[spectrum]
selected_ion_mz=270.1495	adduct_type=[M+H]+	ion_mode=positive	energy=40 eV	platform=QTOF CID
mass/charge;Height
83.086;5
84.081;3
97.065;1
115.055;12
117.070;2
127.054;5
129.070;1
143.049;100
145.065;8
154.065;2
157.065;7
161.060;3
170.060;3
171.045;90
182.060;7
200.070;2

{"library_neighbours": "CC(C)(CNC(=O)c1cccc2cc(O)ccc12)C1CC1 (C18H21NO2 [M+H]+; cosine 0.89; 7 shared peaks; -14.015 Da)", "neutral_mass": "269.1416", "formula": "C17H19NO2", "fragments": "171.045 C11H7O2+; 157.065 C11H9O+; 145.065 C10H9O+; 143.049 C10H7O+; 115.055 C9H7+", "groups": "amide, phenol, benzene ring, pyrrolidine", "smiles": "CC1CCN(C(=O)c2cccc3cc(O)ccc23)C1C"}
